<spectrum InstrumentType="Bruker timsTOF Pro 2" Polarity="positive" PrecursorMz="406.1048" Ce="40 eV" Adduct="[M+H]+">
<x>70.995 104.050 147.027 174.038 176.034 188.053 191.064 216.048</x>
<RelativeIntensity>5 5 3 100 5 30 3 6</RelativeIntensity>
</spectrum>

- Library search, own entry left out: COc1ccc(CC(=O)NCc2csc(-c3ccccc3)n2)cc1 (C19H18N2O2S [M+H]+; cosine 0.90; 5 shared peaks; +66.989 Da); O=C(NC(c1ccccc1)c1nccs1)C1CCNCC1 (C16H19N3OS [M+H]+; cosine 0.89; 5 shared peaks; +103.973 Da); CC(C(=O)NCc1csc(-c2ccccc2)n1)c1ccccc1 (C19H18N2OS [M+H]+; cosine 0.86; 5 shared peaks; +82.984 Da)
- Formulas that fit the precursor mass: C22H19N3OS2 (+1.4 ppm), C20H24NO2PS2 (-2.7 ppm), C10H19F3N7O3PS (+3.8 ppm), C15H16FN9S2 (+5.2 ppm), C11H22ClF5N3O3P (-8.0 ppm); 182 CHNOPSFCl formulas within 10 ppm
- Proposed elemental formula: C22H19N3OS2
- formula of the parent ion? C22H20N3OS2+
- Structural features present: amide, benzene ring, thiazole
- Proposed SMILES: Cc1nc(-c2ccc(CC(=O)NCc3csc(-c4ccccc4)n3)cc2)cs1
